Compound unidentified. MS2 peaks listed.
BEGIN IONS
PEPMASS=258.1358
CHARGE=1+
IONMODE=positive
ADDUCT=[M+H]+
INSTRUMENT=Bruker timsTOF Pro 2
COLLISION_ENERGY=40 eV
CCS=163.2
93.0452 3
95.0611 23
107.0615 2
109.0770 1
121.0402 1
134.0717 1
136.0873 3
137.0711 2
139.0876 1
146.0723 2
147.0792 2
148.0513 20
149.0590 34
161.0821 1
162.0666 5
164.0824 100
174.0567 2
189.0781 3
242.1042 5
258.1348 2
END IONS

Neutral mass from [M+H]+: 258.1358 - 1.0073 = 257.1285 Da.
Formula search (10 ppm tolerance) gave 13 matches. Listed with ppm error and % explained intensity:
C10H16FN5O2 -1.1 ppm, 83%
C11H20N3O2P -3.1 ppm, 84%
C13H15N5O +3.4 ppm, 98%
C12H20ClN3O -3.8 ppm, 16%
C10H19N5OS -9.8 ppm, 82%
The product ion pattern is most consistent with C13H15N5O (mass error +3.4 ppm, RDBE 9).
Main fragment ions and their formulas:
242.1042 C12H12N5O+, loss of CH4
164.0824 C8H10N3O+, loss of C5H6N2
162.0666 C8H8N3O+, loss of C5H8N2
149.0590 C7H7N3O+, loss of C6H9N2
148.0513 C7H6N3O+, loss of C6H10N2
95.0611 C5H7N2+, loss of C8H9N3O
Each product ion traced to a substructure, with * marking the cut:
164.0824 *C(=O)Nc1cnc(C(C)C)nc1
162.0666 *C(=O)Nc1cnc(C(C)C)nc1
95.0611 *c1cnc(C)cn1
Taken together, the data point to c1(C(=O)Nc2cnc(C(C)C)nc2)cnc(C)cn1 (C13H15N5O).
